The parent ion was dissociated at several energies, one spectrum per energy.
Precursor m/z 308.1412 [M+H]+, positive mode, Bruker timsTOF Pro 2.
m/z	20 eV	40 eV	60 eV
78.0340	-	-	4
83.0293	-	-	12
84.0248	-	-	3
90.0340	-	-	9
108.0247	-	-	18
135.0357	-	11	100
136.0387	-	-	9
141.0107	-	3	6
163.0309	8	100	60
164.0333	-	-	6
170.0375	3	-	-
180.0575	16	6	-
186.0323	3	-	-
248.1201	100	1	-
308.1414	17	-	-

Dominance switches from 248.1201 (C13H15FN3O+) to 135.0357 (C7H4FN2+) across the collision energy range.
1. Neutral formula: C15H18FN3O3
2. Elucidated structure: C(NC(=O)c1nc2ccccn2c1F)(C(=O)OC)C(C)(C)C
3. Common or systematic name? methyl (2S)-2-({3-fluoroimidazo[1,2-a]pyridin-2-yl}formamido)-3,3-dimethylbutanoate
